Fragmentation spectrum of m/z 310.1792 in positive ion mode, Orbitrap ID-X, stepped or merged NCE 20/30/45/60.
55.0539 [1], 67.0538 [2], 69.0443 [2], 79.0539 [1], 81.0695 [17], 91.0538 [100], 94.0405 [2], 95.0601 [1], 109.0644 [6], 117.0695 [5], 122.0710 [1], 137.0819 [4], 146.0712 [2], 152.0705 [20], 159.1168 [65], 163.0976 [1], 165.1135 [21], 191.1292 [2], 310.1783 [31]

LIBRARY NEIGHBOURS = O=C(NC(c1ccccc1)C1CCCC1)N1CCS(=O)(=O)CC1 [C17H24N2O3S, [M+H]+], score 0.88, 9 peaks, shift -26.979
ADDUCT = [M+H]+
FORMULA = C20H23NO2
DIAGNOSTIC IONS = 91.0538 = benzyl/tropylium
SMILES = COc1cccc(C(=O)NC(c2ccccc2)C2CCCC2)c1
NAME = N-[cyclopentyl(phenyl)methyl]-3-methoxybenzamide
